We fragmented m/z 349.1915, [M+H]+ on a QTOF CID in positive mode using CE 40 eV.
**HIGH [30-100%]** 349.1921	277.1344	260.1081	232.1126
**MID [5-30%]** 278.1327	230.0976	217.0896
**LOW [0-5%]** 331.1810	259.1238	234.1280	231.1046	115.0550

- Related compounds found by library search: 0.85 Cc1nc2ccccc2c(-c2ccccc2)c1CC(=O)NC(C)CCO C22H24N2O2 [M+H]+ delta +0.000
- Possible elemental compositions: C22H24N2O2 (+1.3 ppm), C11H27ClF2N6O2 (-2.8 ppm), C10H21F5N8 (+9.4 ppm); 41 CHNOPSFCl formulas within 10 ppm
- Top-ranked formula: C22H24N2O2
- Report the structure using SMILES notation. Cc1nc2ccccc2c(-c2ccccc2)c1CC(=O)NC(C)(C)CO
